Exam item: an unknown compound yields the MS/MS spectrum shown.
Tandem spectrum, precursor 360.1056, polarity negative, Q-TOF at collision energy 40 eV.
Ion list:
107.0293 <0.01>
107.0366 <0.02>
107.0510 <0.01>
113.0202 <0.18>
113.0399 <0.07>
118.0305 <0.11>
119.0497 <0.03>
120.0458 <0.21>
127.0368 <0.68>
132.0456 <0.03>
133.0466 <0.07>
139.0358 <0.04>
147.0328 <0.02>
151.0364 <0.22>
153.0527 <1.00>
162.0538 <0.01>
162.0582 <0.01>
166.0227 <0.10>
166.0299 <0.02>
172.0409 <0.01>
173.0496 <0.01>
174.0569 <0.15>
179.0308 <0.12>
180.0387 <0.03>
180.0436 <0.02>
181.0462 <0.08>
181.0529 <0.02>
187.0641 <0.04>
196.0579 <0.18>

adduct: [M-H]-
neutral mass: 361.1126
precursor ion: C19H16F2NO4-
fragments: 153.0527 C9H7F2-; 151.0364 C9H5F2-; 127.0368 C7H5F2-; 120.0458 C7H6NO-; 113.0202 C6H3F2-
formula: C19H17F2NO4
smiles: COc1ccc(CNC(=O)C2CC2c2ccc(F)c(F)c2)cc1C(=O)O
name: 5-({[2-(3,4-difluorophenyl)cyclopropyl]formamido}methyl)-2-methoxybenzoic acid
